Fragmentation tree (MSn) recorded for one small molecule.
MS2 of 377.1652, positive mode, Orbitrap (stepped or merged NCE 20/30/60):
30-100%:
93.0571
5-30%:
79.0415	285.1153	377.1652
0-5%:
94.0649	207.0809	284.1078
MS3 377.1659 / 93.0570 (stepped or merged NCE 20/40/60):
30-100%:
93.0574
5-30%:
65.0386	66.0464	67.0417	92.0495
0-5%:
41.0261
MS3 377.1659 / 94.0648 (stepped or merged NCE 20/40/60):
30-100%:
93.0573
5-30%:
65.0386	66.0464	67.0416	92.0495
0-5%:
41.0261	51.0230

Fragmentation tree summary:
C26H21N2O+, minus C20H14NO gives C6H7N+
C26H21N2O+, minus C20H13NO gives C6H8N+
Question: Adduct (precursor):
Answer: [M+H]+
Question: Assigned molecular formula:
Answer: C26H20N2O
Question: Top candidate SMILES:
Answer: O=C1c2ccccc2C(Cc2ccncc2)(Cc2ccncc2)c2ccccc21
